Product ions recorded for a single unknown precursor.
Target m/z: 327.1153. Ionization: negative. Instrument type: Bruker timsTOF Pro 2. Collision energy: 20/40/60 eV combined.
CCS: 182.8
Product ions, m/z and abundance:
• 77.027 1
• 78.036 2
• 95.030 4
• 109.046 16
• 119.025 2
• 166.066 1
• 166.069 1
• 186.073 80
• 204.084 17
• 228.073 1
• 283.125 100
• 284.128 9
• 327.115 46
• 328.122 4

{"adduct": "[M-H]-", "neutral_mass": "328.1223", "precursor_ion": "C18H16FN2O3-", "fragments": "283.125 C17H16FN2O-, 204.084 C12H11FNO-, 186.073 C12H9FN-, 109.046 C7H6F-, 95.030 C6H4F-", "formula": "C18H17FN2O3", "rdbe": "11", "smiles": "O=C(O)c1cc(C(=O)N(Cc2ccccc2F)CC2CC2)ccn1", "name": "4-[(cyclopropylmethyl)[(2-fluorophenyl)methyl]carbamoyl]pyridine-2-carboxylic acid"}
